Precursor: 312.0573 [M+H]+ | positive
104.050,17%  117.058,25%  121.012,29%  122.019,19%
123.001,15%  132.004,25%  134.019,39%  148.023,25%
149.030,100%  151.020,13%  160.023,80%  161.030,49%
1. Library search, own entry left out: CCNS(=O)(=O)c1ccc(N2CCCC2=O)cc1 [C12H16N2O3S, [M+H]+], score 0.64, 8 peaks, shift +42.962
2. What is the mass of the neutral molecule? 311.0495
3. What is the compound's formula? C13H14ClN3O2S
4. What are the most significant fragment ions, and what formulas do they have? 117.058 C8H7N+, 104.050 C7H6N+
5. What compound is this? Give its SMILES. c1(NC(=O)COC(C)C)cccc(-c2nnsc2Cl)c1
6. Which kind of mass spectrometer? Bruker timsTOF Pro 2
7. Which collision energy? 60 eV
8. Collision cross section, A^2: 179.8
